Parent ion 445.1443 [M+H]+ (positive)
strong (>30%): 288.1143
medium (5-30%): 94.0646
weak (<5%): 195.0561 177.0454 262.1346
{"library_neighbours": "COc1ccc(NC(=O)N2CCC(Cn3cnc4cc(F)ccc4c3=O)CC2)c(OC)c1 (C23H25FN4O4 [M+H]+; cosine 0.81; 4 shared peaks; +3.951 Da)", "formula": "C22H22ClFN4O3", "fragments": "288.1143 C15H15FN3O2+; 94.0646 C6H8N+", "smiles": "COc1ccc(Cl)cc1NC(=O)N1CCCC(c2nnc(Cc3ccc(F)cc3)o2)C1", "instrument": "Orbitrap ID-X", "collision_energy": "30% (normalized)"}
